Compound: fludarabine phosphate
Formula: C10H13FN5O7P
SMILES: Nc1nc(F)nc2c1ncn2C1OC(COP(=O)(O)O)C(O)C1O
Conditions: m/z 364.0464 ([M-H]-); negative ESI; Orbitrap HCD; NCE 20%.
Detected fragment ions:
78.9587  83 (O3P-), 96.9693  27 (H2O4P-), 150.9798  3, 152.0379  5 (C5H3FN5-), 211.0007  30, 364.0446  100 (C10H12FN5O7P-)
